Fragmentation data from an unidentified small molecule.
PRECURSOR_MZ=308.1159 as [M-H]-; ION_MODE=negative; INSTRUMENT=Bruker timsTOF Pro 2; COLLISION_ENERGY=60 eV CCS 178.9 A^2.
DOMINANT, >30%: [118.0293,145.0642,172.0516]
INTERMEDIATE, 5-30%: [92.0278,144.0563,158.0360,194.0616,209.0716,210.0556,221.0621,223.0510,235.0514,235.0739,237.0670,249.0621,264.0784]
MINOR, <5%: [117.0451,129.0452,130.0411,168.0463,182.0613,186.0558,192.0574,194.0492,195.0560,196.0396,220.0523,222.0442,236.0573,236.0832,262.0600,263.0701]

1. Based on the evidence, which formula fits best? C16H15N5O2
2. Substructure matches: amide; methoxy; benzene ring
3. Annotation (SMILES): COc1ccc(C(=O)Nc2ccc(-n3cnnn3)c(C)c2)cc1
